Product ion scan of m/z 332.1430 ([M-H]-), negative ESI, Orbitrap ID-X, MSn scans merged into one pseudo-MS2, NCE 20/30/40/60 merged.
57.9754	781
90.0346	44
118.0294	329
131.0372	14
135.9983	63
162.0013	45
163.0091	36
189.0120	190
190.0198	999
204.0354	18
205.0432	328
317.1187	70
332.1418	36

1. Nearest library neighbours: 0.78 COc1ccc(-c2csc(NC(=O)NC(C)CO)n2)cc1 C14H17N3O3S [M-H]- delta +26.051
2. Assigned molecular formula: C17H23N3O2S
3. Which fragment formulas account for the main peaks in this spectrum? 205.0432 C10H9N2OS-, 190.0198 C9H6N2OS-, 189.0120 C9H5N2OS-
4. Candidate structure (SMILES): COc1ccc(-c2cnc(SCCNC(=O)C(C)(C)C)[nH]2)cc1
